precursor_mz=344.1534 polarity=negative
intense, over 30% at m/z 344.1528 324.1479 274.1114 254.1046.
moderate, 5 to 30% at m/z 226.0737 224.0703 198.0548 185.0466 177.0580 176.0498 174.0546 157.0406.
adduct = [M-H]-
candidate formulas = C14H21F2N5O3 (-1.7 ppm), C17H20FN5O2 (+1.7 ppm), C13H29Cl2N3O3 (+6.0 ppm), C17H25F2NO2S (+9.5 ppm); 49 CHNOPSFCl formulas within 10 ppm
formula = C17H20FN5O2
groups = amide; benzene ring; pyrrolidine; aryl fluoride
name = 1-butanoyl-N-[2-fluoro-4-(1H-1,2,4-triazol-3-yl)phenyl]pyrrolidine-2-carboxamide
smiles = C1CCC(C(=O)Nc2ccc(-c3nc[nH]n3)cc2F)N1C(=O)CCC
instrument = Bruker timsTOF Pro 2
collision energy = stepped 20/40/60 eV
ccs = 187.1
